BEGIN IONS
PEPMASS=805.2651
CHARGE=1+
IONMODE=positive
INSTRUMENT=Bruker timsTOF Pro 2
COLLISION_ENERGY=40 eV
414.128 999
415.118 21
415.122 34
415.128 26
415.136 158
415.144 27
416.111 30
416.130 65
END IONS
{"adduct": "[2M+Na]+", "formula": "C19H25N3O2S2"}
